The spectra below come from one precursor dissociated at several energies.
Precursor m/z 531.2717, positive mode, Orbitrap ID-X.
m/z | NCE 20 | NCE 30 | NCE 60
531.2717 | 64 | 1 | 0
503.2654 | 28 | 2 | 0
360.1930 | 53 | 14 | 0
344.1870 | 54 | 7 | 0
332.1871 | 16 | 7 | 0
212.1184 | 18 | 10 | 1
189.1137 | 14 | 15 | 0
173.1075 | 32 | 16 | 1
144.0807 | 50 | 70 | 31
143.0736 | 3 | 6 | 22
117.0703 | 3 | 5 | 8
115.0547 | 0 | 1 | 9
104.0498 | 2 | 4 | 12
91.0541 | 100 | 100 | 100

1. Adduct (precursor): [M+H]+
2. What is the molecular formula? C30H30N10
3. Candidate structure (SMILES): c1ccc(Cn2cc(CN(Cc3cn(Cc4ccccc4)nn3)Cc3cn(Cc4ccccc4)nn3)nn2)cc1
